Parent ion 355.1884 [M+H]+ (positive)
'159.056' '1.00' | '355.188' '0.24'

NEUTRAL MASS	354.1804
FORMULA	C18H22N6O2
SMILES	Cc1nc2cc(C(=O)N3CCC(c4nc(N(C)C)no4)CC3)ccc2[nH]1
INSTRUMENT	Bruker timsTOF Pro 2
COLLISION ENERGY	20 eV
CCS	189.2
